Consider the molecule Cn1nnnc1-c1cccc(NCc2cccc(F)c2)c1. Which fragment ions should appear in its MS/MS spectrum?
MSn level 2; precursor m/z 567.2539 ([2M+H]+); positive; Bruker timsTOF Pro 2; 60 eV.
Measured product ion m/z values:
strong (>30%): 241.114
medium (5-30%): 109.045 227.097 132.071
weak (<5%): 186.073 284.130
CCS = 224.2
